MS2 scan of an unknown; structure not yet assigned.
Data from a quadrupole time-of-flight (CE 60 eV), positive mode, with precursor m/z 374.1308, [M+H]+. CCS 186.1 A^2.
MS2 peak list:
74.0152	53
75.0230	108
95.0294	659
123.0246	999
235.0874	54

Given [M+H]+, one obtains M = 374.1308 - 1.0073 = 373.1235 Da.
Formula: C22H16FN3O2, +2.3 ppm, RDBE 16 (one of 105 candidates at 10 ppm).
Explaining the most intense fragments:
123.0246 C7H4FO+, loss of C15H13N3O
95.0294 C6H4F+, loss of C16H13N3O2
75.0230 C6H3+, loss of C16H14FN3O2
Fragment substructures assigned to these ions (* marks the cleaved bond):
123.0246 *C(=O)c1cccc(F)c1
95.0294 *c1cccc(F)c1
75.0230 *c1cccc(*)c1
Structure: Cc1ccc(NC(=O)c2cccc(F)c2)c(-c2nc3ccccc3nc2O)c1 (C22H16FN3O2).
